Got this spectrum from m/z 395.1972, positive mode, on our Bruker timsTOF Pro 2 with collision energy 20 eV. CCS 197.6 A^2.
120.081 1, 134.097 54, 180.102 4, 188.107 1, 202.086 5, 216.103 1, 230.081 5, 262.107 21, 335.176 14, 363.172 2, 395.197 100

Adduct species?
[M+H]+
What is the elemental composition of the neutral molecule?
C23H26N2O4
Annotated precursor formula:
C23H27N2O4+
Best-matching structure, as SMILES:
COC(=O)C(Cc1ccccc1)NC(=O)C1CC(=O)N(c2cccc(C)c2C)C1
Structure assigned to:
methyl 2-{[1-(2,3-dimethylphenyl)-5-oxopyrrolidin-3-yl]formamido}-3-phenylpropanoate
